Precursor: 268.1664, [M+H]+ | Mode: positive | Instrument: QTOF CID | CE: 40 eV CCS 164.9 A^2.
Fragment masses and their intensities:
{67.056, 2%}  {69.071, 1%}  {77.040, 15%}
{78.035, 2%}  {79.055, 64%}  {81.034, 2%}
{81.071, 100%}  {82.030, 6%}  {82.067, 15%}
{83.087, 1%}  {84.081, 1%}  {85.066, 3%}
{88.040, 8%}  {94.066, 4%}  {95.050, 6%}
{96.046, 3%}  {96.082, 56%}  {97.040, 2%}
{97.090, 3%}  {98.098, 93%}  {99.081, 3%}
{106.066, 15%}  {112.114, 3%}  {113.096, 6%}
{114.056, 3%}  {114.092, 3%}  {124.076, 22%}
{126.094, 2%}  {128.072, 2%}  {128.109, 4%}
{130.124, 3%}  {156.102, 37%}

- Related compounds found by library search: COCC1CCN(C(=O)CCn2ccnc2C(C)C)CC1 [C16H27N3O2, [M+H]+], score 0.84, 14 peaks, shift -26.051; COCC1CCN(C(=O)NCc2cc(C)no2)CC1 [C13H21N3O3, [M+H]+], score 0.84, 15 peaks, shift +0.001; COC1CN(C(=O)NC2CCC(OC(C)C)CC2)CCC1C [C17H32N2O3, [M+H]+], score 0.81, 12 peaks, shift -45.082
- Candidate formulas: C11H26NO4P (-3.1 ppm), C13H21N3O3 (+3.1 ppm), C12H26ClNO3 (-3.7 ppm), C10H25N3O3S (-9.5 ppm); 11 CHNOPSFCl formulas within 10 ppm
- State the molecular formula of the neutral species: C13H21N3O3
- Report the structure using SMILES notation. COCC1CCN(C(=O)Nc2c(C)noc2C)CC1
